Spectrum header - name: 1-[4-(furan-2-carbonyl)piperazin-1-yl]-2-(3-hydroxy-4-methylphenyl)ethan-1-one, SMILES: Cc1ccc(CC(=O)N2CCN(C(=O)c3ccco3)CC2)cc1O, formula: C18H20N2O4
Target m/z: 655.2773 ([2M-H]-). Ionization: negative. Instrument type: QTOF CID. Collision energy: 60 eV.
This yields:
121.067 , 6
136.040 , 2
147.044 , 13
179.081 , 7
179.086 , 3
233.130 , 11
259.108 , 6
299.139 , 8
327.136 , 100
Ion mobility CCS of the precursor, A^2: 239.1
